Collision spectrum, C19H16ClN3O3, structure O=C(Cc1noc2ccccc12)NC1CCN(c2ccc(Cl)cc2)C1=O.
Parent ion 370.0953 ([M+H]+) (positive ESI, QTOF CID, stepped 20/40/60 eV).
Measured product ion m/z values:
77.039 129 C6H5+
104.050 138 C7H6N+
132.045 272 C8H6NO+
138.011 118 C7H5ClN+
140.027 999 C7H7ClN+
160.040 526 C9H6NO2+
194.037 279 C10H9ClNO+
211.064 953 C10H12ClN2O+
370.096 312 C19H17ClN3O3+
CCS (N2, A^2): 190.0
